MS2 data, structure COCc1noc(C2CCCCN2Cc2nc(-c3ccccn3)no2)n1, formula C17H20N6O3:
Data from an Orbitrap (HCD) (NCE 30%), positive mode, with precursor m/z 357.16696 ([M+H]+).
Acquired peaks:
96.08073 / 100; 243.12418 / 42; 210.12402 / 15
128.10702 / 5; 139.08666 / 4; 99.05525 / 3
182.12892 / 3
